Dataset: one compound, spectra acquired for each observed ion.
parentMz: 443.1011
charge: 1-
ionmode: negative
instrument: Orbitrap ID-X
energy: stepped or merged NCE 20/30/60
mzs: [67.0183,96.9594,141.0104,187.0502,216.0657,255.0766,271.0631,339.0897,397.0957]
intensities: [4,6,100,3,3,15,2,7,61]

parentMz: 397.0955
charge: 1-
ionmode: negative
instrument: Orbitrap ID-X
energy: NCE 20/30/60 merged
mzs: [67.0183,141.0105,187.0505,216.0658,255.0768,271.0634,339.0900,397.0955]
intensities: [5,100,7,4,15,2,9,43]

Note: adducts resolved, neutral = 398.1029 from 443.1011 as [M+HCOO]-; 398.1028 from 397.0955 as [M-H]-.
What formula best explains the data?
C21H19ClN2O4
Product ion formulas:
from the [M+HCOO]- precursor, 397.0957 C21H18ClN2O4-, 339.0897 C19H16ClN2O2-, 255.0766 C14H11N2O3-, 67.0183 C4H3O-
Top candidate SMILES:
Cc1ccc(NC(=O)c2ccco2)cc1NC(=O)COc1ccc(Cl)cc1C
